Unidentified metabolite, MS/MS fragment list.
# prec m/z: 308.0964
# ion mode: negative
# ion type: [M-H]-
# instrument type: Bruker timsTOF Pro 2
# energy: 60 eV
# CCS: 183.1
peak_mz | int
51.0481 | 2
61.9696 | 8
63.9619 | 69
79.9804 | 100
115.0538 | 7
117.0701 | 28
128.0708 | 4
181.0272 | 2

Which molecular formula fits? C15H19NO4S. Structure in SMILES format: O=C(O)C(CC1CC1)NS(=O)(=O)C1CC1c1ccccc1.
